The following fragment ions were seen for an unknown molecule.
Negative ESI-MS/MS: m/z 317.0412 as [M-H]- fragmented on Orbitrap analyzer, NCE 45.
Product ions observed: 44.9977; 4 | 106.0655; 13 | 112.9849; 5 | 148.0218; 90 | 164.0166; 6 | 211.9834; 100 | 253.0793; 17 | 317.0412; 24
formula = C15H14N2O2S2
groups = aniline nitrogen; sulfonamide; benzene ring; thiazole
smiles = c1c(S(=O)(=O)Nc2ccccc2C)ccc2nc(C)sc12
